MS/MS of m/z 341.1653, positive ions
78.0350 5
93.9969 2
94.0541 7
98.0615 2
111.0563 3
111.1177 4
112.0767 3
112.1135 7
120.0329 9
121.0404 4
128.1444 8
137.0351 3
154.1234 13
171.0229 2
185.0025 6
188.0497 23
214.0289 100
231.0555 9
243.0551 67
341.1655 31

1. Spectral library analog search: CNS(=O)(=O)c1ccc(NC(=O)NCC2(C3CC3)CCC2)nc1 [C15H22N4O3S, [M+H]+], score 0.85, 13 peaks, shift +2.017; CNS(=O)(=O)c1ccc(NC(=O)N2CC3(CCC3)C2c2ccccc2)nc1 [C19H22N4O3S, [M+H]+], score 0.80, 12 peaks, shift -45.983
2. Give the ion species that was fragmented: [M+H]+
3. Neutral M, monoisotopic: 340.1569
4. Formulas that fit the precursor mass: C12H25FN4O4S (-0.1 ppm), C10H19F3N8O2 (-0.8 ppm), C14H29ClN2O3S (-2.1 ppm), C15H24N4O3S (+3.3 ppm); 44 CHNOPSFCl formulas within 10 ppm
5. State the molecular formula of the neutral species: C15H24N4O3S
6. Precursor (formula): C15H25N4O3S+
7. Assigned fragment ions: 243.0551 C8H11N4O3S+, 185.0025 C6H5N2O3S+, 154.1234 C9H16NO+, 128.1444 C8H18N+, 120.0329 C6H4N2O+, 112.1135 C7H14N+, 94.0541 C5H6N2+, 78.0350 C5H4N+
8. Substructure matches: sulfonamide, urea, pyridine
9. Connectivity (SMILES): C1N(C(=O)Nc2ccc(S(=O)(=O)NC)cn2)C(C(C)C)C1(C)C
10. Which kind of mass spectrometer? Bruker timsTOF Pro 2
11. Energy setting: 20/40/60 eV combined
